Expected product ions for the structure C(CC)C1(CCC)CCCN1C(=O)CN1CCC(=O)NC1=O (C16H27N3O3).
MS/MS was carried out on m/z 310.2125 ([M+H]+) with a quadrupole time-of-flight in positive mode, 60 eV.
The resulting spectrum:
30-100%:
127.050 [C5H7N2O2+] / 84.045 [C4H6NO+]
5-30%:
83.086 [C6H11+]
0-5%:
69.071 [C5H9+]
Collision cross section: 174.8
